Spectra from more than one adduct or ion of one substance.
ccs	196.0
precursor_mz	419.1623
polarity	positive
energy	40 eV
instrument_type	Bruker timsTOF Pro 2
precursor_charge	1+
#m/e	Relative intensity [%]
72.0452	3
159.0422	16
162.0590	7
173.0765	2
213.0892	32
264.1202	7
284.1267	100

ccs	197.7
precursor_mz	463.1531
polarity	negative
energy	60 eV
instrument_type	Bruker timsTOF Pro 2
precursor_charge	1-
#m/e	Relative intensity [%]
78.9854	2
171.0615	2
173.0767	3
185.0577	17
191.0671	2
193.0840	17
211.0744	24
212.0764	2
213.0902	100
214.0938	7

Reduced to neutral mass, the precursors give 418.1550 from 419.1623 as [M+H]+; 418.1549 from 463.1531 as [M+HCOO]-.
Formula	C19H25F3N2O3S
Fragments	from the [M+H]+ precursor, 284.1267 C15H17F3NO+, 213.0892 C12H12F3+, 162.0590 C6H12NO2S+, 159.0422 C8H6F3+
Smiles	O=C(NCCN1CCS(=O)(=O)CC1)C1(c2cccc(C(F)(F)F)c2)CCCC1
